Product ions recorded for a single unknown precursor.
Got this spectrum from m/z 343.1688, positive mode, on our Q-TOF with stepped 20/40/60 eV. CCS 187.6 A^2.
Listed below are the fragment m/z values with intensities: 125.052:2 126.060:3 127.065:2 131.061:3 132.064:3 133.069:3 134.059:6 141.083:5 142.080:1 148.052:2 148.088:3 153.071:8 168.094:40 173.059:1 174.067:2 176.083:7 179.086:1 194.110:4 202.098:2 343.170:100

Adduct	[M+H]+
Neutral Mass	342.1604
Fragments	194.110 C10H13FN3+, 176.083 C9H10N3O+, 168.094 C8H11FN3+, 126.060 C6H7FN2+
Formula	C17H19FN6O
Smiles	CCc1ncnc(N2CCN(c3cccc4[nH]c(=O)[nH]c34)CC2)c1F
